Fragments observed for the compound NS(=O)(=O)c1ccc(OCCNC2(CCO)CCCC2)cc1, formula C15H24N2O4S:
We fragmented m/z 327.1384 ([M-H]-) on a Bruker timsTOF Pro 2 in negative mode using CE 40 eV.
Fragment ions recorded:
s, 30-100%: [107.039 172.008 [C6H6NO3S-]]
m, 5-30%: [77.966 [NO2S-] 93.036 [C6H5O-] 170.999 [C6H5NO3S-]]
Collision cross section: 176.4
